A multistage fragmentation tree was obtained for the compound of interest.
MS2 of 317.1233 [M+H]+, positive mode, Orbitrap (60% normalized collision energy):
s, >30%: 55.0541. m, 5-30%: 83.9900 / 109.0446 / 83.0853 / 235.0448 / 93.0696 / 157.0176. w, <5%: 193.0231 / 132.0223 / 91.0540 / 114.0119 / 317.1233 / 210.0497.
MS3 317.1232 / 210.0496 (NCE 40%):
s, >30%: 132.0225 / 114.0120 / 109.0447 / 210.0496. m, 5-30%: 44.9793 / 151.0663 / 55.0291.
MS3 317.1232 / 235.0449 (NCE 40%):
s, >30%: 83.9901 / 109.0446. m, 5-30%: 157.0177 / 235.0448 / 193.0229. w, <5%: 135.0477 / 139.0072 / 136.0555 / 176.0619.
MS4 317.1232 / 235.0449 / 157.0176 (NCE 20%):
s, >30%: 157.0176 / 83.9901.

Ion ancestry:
C16H18FN4S+, minus C6H10 gives C10H8FN4S+
Question: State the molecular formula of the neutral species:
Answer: C16H17FN4S
Question: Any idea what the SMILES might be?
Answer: Fc1ccc(Cc2nnc3sc(C4CCCCC4)nn23)cc1
